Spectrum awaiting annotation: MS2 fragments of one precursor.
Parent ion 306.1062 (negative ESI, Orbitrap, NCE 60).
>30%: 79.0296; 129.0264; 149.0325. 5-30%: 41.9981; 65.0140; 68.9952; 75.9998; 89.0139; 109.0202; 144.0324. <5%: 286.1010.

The [M-H]- assignment implies a neutral mass of 306.1062 + 1.0073 = 307.1135 Da.
How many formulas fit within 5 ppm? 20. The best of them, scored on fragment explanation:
C15H15F2N3O2 +0.8 ppm, 70%
C8H15F2N9S -1.4 ppm, 88%
C10H13N9O3 -2.1 ppm, 63%
C12H16F3N3O3 -2.9 ppm, 97%
C10H16ClF2N7 +3.6 ppm, 68%
Assigning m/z 68.9952 as CF3- works for C12H16F3N3O3; the same peak has no subformula in C8H15F2N9S.
Record: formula C12H16F3N3O3; mass accuracy -2.9 ppm; RDBE 5; chosen by fragment support.
Proposed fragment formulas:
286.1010 C12H14F2N3O3-, loss of hydrogen fluoride (FH)
149.0325 C5H4F3N2-, loss of C7H11NO3
129.0264 C5H3F2N2-, loss of C7H12FNO3
109.0202 C5H2FN2-, loss of C7H13F2NO3
89.0139 C5HN2-, loss of C7H14F3NO3
79.0296 C4H3N2-, loss of C8H12F3NO3
68.9952 CF3-, loss of C11H15N3O3
41.9981 CNO-, loss of C11H15F3N2O2; cyanate
Note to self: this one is Cc1c(C(=O)NC2(CCO)CCOC2)n[nH]c1C(F)(F)F, C12H16F3N3O3.
